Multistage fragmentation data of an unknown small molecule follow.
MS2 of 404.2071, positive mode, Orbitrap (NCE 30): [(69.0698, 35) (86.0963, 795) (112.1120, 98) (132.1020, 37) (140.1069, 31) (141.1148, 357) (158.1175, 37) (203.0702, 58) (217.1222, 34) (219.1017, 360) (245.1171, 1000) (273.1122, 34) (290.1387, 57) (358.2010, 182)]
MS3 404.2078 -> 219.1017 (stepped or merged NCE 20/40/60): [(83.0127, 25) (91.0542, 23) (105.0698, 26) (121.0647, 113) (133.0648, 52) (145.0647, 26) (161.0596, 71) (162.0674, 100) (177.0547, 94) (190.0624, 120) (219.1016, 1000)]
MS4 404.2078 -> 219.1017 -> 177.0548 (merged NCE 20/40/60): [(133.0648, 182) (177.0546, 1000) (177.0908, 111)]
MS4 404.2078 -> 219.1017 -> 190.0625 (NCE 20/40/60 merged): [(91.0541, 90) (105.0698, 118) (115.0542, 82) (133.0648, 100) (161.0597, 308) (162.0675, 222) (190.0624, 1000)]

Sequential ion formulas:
C22H30NO6+ -(C9H15NO3)-> C13H15O3+ -(C3H6)-> C10H9O3+
C22H30NO6+ -(C9H15NO3)-> C13H15O3+ -(C2H5)-> C11H10O3+
1. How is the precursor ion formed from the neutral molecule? [M+H]+
2. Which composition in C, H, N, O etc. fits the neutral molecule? C22H29NO6
3. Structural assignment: o1c(=O)cc(CCC)c2ccc(OC(C)C(=O)NC(C(=O)O)C(C)CC)c(C)c12
4. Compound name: EiM07-16925
